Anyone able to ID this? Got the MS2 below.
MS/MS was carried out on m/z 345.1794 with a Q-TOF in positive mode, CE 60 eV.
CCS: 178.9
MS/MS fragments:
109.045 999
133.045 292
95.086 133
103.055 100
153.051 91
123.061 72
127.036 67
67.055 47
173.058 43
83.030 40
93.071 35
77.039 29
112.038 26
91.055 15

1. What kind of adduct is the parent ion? [M+H]+
2. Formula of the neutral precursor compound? C17H23F3N2O2
3. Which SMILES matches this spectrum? CC(NC(=O)NC1CCC(CO)CC1)(c1ccccc1)C(F)(F)F
